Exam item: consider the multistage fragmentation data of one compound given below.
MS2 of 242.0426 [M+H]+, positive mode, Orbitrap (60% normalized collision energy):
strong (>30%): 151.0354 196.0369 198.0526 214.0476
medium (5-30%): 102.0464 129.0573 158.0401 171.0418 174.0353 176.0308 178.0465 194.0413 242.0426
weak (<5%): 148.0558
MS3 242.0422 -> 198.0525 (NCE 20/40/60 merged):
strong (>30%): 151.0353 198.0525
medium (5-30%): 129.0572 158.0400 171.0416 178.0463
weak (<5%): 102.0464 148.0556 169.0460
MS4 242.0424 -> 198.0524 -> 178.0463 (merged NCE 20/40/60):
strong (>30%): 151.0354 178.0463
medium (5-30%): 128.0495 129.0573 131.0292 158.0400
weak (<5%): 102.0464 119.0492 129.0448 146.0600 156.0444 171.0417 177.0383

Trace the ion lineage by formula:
C11H7F3NO2+ -(CO2)-> C10H7F3N+ -(FH)-> C10H6F2N+
Which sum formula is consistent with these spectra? C11H6F3NO2. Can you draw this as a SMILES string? O=C(O)c1cncc2c(C(F)(F)F)cccc12.
